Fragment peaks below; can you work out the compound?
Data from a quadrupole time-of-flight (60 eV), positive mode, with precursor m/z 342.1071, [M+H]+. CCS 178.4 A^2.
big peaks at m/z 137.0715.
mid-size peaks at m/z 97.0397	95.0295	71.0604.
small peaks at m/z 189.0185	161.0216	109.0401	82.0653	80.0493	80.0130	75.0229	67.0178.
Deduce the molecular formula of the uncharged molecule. C15H14F3N3O3. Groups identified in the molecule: amide, benzene ring, pyrazole, trifluoromethyl. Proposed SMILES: O=C(NCc1cc2n(n1)CCCO2)c1cccc(OC(F)(F)F)c1.
